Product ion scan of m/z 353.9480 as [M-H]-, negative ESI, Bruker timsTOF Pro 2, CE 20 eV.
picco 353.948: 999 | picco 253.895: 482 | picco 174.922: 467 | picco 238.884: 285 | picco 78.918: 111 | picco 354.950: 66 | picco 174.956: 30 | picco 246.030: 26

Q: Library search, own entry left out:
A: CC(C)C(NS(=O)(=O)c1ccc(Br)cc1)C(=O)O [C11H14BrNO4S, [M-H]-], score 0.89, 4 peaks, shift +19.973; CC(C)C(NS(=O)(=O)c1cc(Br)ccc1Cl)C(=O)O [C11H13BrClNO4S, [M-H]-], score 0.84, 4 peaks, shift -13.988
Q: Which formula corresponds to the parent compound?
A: C10H14BrNO4S2
Q: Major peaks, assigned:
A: 253.895 C5H5BrNO2S2-, 238.884 C5H4BrO2S2-, 174.922 C5H4BrS-, 78.918 Br-
Q: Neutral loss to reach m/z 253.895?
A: C5H8O2
Q: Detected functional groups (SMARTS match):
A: carboxylic acid, sulfonamide, thiophene, aryl bromide
Q: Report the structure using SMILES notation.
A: c1(S(=O)(=O)NC(C(=O)O)C(C)C)sc(C)cc1Br
